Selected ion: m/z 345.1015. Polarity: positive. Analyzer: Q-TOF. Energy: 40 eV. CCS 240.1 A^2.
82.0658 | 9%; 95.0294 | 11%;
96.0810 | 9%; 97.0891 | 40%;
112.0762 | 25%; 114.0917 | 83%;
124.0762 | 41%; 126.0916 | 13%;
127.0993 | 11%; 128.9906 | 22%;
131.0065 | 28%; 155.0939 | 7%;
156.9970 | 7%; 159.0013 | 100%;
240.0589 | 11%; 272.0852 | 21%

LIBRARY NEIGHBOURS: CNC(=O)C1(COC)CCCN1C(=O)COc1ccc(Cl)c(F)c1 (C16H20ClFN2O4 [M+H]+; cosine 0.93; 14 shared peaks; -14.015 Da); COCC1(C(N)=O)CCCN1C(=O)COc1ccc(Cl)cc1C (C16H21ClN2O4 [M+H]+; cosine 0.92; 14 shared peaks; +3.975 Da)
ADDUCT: [M+H]+
NEUTRAL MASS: 344.0939
CANDIDATE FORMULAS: C15H18ClFN2O4 (+0.9 ppm), C16H19ClF2N2S (+4.9 ppm), C16H16F4N2S (-8.2 ppm), C10H16ClF3N6O2 (-9.6 ppm); 89 CHNOPSFCl formulas within 10 ppm
FORMULA: C15H18ClFN2O4
FRAGMENTS: 159.0013 C7H5ClFO+, 131.0065 C6H5ClF+, 124.0762 C7H10NO+, 114.0917 C6H12NO+, 97.0891 C6H11N+
RDBE: 7
SMILES: COCC1(C(N)=O)CCCN1C(=O)COc1ccc(Cl)c(F)c1
